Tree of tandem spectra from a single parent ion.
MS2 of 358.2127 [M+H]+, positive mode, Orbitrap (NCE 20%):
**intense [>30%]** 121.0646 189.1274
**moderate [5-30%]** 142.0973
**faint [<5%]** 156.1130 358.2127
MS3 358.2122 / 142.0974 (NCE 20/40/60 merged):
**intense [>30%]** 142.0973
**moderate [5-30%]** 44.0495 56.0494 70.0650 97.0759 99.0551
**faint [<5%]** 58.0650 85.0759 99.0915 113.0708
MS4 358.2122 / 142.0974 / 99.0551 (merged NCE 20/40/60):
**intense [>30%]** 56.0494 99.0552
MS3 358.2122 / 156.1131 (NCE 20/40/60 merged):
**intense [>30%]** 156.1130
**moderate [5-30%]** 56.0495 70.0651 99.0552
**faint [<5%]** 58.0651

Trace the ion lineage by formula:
C20H28N3O3+, minus C14H16O2 gives C6H12N3O+, minus C2H5N gives C4H7N2O+
- Best-fit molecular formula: C20H27N3O3
- Structural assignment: COc1ccccc1C1(C(=O)N2CCN3C(=O)NCC3C2)CCCCC1
